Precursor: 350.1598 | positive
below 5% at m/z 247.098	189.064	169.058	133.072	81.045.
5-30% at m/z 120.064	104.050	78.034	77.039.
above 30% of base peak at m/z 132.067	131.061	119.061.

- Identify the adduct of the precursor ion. [M+H]+
- Formula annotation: C17H18F3N5
- Propose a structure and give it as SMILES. FC(F)(F)c1cn2c(n1)CCC(CNCc1cccc3nccn13)C2
- Instrument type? Bruker timsTOF Pro 2
- CE: 60 eV
- Collision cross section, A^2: 168.2
